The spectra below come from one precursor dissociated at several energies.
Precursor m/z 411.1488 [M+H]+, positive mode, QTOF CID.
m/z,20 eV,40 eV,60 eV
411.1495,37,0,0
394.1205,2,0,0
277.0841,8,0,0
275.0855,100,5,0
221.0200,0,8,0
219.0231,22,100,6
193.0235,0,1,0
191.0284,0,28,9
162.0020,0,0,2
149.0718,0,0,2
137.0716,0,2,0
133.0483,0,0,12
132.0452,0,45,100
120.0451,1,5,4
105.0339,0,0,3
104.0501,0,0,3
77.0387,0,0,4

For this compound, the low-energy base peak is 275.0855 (C14H15N2O2S+) and the high-energy base peak is 132.0452 (C8H6NO+).
1. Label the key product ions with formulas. 275.0855 C14H15N2O2S+, 191.0284 C9H7N2OS+, 132.0452 C8H6NO+
2. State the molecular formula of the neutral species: C21H22N4O3S
3. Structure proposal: CC(C)Cn1c(SCC(=O)Nc2ccc(C(N)=O)cc2)nc2ccccc2c1=O
